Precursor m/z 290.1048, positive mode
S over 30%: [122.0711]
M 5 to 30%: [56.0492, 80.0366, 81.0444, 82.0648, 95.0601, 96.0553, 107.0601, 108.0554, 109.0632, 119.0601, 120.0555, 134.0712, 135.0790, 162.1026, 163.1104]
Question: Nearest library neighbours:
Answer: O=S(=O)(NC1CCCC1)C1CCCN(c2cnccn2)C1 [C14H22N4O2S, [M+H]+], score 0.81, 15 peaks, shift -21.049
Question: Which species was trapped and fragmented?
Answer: [M+H]+
Question: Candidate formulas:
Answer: C14H16N3O2P (-1.7 ppm), C15H16ClN3O (-2.3 ppm), C10H13F2N5O3 (-3.9 ppm), C16H11N5O (+4.0 ppm); 16 CHNOPSFCl formulas within 5 ppm
Question: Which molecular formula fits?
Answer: C15H16ClN3O
Question: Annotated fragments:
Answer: 122.0711 C6H8N3+, 109.0632 C5H7N3+, 81.0444 C4H5N2+
Question: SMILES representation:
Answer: Clc1ccccc1OC1CCN(c2cnccn2)CC1
Question: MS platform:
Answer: Orbitrap ID-X
Question: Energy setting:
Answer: NCE 60%
